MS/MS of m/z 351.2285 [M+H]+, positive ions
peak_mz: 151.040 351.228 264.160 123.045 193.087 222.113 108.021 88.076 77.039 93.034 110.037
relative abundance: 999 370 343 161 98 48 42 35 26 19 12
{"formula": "C19H30N2O4", "groups": "amide; methoxy; tertiary amine; benzene ring; morpholine", "smiles": "COc1cc(C(=O)NCC(C)(C)N2CCOCC2)ccc1OC(C)C", "instrument": "Bruker timsTOF Pro 2", "collision_energy": "stepped 20/40/60 eV", "ccs": "193.5"}
